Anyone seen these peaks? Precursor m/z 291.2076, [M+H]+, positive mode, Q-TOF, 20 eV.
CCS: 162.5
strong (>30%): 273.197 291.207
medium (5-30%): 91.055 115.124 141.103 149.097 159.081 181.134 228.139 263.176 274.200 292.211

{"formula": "C17H26N2O2", "smiles": "CN(C)C1CCN(C(=O)C(C)(O)CCc2ccccc2)C1"}
